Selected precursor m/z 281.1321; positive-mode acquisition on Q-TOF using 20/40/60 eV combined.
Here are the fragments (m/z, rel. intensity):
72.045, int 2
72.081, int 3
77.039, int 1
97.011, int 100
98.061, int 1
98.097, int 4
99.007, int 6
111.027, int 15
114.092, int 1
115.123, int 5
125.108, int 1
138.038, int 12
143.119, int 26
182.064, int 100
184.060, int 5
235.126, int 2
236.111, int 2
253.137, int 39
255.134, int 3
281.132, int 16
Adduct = [M+H]+
Neutral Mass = 280.1245
Precursor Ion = C14H21N2O2S+
Fragments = 253.137 C13H21N2OS+, 182.064 C9H12NOS+, 143.119 C7H15N2O+, 138.038 C7H8NS+, 115.123 C6H15N2+, 111.027 C6H7S+, 98.097 C6H12N+, 97.011 C5H5S+
Formula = C14H20N2O2S
Rdbe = 6
Smiles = CC(C)C1C(=O)NCCN1C(=O)CCc1ccsc1
